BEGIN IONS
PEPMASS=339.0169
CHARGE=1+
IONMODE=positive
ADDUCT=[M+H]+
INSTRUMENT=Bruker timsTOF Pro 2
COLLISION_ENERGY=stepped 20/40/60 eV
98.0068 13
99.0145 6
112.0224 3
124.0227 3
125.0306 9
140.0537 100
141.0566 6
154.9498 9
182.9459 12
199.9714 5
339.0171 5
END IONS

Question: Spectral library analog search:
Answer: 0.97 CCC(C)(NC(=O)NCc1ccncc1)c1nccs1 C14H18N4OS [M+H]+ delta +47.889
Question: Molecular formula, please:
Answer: C14H15BrN2OS
Question: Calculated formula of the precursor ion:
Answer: C14H16BrN2OS+
Question: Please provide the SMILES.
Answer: C(=O)(NC(C)(CC)c1nccs1)c1ccccc1Br
